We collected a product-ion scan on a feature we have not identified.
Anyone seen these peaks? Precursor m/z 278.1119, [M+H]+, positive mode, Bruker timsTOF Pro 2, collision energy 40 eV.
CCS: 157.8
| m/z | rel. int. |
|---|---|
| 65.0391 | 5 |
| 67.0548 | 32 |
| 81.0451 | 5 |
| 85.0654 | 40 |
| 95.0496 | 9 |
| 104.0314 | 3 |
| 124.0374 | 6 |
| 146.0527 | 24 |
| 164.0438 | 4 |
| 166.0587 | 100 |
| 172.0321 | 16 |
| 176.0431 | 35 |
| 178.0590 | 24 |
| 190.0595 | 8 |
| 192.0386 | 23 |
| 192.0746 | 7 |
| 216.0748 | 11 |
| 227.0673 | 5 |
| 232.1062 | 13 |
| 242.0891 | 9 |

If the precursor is [M+H]+, then M = 278.1119 - 1.0073 = 277.1046 Da.
Elemental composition C11H14F3N3O2 (+2.9 ppm, RDBE 5), picked from 19 formulas within 10 ppm.
Subformula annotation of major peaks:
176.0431 C6H5F3N3+, loss of C5H10O2
166.0587 C5H7F3N3+, loss of C6H8O2
146.0527 C5H6F2N3+, loss of C6H9FO2
85.0654 C5H9O+, loss of C6H6F3N3O
67.0548 C5H7+, loss of C6H8F3N3O2
For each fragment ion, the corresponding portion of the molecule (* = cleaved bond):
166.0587 *Nc1cc(C(F)(F)F)n(C)n1
85.0654 *C1CCOCC1
The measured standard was N-[1-methyl-5-(trifluoromethyl)-1H-pyrazol-3-yl]oxane-4-carboxamide (C11H14F3N3O2), SMILES Cn1nc(NC(=O)C2CCOCC2)cc1C(F)(F)F.
